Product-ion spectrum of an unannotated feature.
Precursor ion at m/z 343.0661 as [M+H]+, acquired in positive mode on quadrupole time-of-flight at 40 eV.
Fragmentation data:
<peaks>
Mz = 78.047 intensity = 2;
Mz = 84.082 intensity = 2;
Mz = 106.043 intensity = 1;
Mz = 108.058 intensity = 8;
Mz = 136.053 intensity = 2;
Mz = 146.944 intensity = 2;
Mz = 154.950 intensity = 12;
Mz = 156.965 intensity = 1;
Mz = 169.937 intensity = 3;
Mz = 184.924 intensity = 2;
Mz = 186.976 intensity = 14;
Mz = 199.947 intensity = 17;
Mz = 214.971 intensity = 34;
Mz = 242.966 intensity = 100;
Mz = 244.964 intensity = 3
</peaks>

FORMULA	C14H19BrN2O3
SMILES	C(=O)(c1cc(OC)c(Br)c(OC)c1)N1CCCC(N)C1
